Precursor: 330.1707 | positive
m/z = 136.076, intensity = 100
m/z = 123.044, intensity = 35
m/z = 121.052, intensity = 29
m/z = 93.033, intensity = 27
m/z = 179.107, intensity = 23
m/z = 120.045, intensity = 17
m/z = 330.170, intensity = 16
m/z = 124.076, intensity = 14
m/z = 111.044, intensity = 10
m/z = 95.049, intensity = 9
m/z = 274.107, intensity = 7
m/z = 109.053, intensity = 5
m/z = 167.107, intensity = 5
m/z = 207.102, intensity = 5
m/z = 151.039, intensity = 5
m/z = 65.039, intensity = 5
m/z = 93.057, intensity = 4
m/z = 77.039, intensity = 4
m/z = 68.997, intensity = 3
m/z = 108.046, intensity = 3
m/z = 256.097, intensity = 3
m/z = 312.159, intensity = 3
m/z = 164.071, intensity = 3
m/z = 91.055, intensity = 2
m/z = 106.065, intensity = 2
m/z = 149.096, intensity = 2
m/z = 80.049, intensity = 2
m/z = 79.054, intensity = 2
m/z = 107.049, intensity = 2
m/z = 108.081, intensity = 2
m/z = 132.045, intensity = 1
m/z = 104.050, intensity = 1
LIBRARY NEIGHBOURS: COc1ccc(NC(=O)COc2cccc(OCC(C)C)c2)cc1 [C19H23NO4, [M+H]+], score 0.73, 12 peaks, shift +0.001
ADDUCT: [M+H]+
CANDIDATE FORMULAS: C11H25ClFN5O3 (+1.3 ppm), C19H23NO4 (+2.2 ppm), C13H24N5O3P (+5.3 ppm); 35 CHNOPSFCl formulas within 10 ppm
FORMULA: C19H23NO4
FRAGMENTS: 179.107 C11H15O2+; 136.076 C8H10NO+; 123.044 C7H7O2+; 121.052 C7H7NO+; 93.033 C6H5O+
SMILES: C(=O)(COc1cccc(OCC(C)C)c1)Nc1ccccc1OC
INSTRUMENT: Bruker timsTOF Pro 2
COLLISION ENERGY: 20/40/60 eV combined
CCS: 187.2
